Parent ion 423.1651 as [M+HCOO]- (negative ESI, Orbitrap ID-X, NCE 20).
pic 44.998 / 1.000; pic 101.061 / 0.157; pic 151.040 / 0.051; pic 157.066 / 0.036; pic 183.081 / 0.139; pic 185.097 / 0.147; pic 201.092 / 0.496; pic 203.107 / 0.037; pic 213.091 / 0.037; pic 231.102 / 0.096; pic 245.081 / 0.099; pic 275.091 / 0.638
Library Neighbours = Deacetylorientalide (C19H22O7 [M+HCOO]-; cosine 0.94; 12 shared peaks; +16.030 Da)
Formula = C20H26O7
Class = Lipids and lipid-like molecules > Prenol lipids > Terpene lactones
Np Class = Terpenoids; Sesquiterpenoids; Germacrane sesquiterpenoids
Smiles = C=C1C(=O)OC2C=C(CO)CCC=C(C=O)C(O)C(OC(=O)C(C)CC)C12
